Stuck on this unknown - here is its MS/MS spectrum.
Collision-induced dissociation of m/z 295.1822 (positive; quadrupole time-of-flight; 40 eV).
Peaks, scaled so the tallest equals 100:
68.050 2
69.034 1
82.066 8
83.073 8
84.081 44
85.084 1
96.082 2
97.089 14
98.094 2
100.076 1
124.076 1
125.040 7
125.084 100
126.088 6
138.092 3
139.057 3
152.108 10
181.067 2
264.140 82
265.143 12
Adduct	[M+H]+
Formula	C16H23FN2O2
Smiles	CNCC1CCCN1C(=O)CCCOc1ccccc1F
